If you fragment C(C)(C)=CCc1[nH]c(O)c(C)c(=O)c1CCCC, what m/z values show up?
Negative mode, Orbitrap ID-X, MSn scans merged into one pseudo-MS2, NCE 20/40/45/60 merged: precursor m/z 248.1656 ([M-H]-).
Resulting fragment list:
41.9983 6
55.0187 4
83.0138 4
138.0560 4 C7H8NO2-
150.0560 53 C8H8NO2-
151.0637 12 C8H9NO2-
162.0560 2 C9H8NO2-
164.0715 9 C9H10NO2-
178.0871 13 C10H12NO2-
248.1644 100 C15H22NO2-
